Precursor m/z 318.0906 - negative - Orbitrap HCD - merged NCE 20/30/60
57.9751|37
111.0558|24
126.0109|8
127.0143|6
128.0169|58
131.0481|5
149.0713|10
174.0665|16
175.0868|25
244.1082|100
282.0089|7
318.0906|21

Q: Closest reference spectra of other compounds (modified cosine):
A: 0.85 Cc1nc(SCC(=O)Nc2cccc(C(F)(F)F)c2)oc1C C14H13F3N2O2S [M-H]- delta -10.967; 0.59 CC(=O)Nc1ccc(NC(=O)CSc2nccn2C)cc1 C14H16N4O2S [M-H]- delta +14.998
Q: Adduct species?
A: [M-H]-
Q: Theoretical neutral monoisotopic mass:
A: 319.0991
Q: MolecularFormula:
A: C15H17N3O3S
Q: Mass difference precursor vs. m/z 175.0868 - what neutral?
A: C5H5NO2S
Q: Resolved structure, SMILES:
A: CC(=O)Nc1ccc(NC(=O)CSc2nc(C)c(C)o2)cc1
